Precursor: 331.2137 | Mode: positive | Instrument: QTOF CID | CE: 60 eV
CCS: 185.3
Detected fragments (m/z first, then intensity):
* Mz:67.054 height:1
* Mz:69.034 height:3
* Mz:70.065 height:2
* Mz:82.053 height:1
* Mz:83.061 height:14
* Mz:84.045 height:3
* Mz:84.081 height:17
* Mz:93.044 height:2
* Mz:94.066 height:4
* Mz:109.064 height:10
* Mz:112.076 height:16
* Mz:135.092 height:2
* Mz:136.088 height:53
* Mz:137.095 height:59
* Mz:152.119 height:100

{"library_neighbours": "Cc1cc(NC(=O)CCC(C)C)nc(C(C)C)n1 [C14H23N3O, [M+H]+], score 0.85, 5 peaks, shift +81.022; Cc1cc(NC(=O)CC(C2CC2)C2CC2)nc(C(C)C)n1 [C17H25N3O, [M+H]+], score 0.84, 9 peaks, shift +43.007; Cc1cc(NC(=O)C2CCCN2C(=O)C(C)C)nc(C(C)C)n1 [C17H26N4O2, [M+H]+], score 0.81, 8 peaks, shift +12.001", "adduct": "[M+H]+", "formula": "C18H26N4O2", "fragments": "152.119 C8H14N3+; 137.095 C9H13O+; 136.088 C7H10N3+; 112.076 C6H10NO+; 109.064 C7H9O+; 94.066 C6H8N+; 84.081 C5H10N+; 69.034 C4H5O+", "smiles": "Cc1cc(NC(=O)C2CCN(C(=O)C3CC3)CC2)nc(C(C)C)n1"}
